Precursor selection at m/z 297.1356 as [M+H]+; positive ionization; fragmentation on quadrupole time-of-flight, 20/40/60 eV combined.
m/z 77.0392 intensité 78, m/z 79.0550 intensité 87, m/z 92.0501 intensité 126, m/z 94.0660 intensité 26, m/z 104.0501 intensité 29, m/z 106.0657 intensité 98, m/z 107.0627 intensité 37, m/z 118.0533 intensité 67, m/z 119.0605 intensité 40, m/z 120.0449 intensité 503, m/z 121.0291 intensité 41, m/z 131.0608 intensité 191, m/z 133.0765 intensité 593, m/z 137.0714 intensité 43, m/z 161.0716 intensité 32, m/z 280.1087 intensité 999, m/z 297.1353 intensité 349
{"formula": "C16H16N4O2", "precursor_ion": "C16H17N4O2+", "fragments": "280.1087 C16H14N3O2+, 133.0765 C8H9N2+, 131.0608 C8H7N2+, 120.0449 C7H6NO+, 92.0501 C6H6N+", "neutral_losses": "H3N (ammonia) to 280.1087", "groups": "amide; benzene ring; pyrimidine", "smiles": "NC(=O)c1ccc(NC(=O)C2CCc3ncncc3C2)cc1"}
